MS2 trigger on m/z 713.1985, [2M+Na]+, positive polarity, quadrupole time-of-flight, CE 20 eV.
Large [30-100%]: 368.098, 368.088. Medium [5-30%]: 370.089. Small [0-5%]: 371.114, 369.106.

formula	C18H19NO4S
